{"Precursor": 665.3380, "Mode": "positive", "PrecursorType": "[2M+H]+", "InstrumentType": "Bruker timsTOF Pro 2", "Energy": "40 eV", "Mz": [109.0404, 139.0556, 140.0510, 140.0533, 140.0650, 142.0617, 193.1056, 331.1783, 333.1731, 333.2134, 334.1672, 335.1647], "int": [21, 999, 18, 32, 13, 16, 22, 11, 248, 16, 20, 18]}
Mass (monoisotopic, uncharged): 332.1649. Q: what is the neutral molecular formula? C17H21FN4O2. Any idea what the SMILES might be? COc1ccc(CN2CCN(C(=O)c3cnn(C)c3)CC2)cc1F.
